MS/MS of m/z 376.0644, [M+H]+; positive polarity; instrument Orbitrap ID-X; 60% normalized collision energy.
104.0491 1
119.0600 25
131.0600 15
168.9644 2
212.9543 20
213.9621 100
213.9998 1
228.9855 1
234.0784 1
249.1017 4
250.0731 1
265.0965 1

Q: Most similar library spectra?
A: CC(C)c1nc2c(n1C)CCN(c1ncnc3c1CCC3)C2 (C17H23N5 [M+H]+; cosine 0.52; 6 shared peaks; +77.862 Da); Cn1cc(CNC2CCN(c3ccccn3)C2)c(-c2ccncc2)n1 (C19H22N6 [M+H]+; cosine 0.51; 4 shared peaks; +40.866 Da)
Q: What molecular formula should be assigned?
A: C17H18BrN3O2
Q: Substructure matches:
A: methoxy; secondary amine; benzene ring; imidazole; aryl bromide
Q: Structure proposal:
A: COc1cc(Br)cc(CNCc2nc3ccccc3[nH]2)c1OC
